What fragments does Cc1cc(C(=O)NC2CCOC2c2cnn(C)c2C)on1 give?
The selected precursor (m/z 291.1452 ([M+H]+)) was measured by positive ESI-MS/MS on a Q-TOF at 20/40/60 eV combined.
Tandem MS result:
strong (>30%): 195.0769 110.0238 97.0762 82.0288
medium (5-30%): 291.1458 273.1349 177.0662 165.1027 165.0663 147.0920 137.0717 109.0761
CCS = 172.1
